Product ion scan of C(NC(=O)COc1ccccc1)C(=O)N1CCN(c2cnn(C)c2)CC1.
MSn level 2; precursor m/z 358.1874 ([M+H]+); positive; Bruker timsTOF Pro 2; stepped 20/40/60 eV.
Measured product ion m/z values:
77.0392 8
107.0496 13
110.0722 4
124.0874 13
164.0711 8
167.1296 100
192.0661 4
358.1879 18
